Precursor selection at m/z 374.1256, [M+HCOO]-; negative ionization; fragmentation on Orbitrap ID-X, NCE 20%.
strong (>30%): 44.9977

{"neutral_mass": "329.1277", "precursor_ion": "C20H16N5O3-", "formula": "C19H15N5O", "rdbe": "15", "groups": "amide, nitrile, benzene ring", "smiles": "N#Cc1cccc(C(=O)N2CC(n3cc(-c4ccccc4)nn3)C2)c1"}
